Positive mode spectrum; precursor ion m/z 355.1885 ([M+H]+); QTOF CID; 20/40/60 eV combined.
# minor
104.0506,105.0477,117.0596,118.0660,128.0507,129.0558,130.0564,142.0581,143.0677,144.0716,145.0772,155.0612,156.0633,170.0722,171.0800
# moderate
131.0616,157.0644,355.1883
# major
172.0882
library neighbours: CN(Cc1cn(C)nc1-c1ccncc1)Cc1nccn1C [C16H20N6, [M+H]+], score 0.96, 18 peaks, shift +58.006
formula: C18H22N6O2
fragments: 172.0882 C10H10N3+, 145.0772 C9H9N2+, 131.0616 C8H7N2+
rdbe: 11
smiles: Cc1noc(C2CN(Cc3cn(C)nc3-c3ccncc3)CC(C)O2)n1
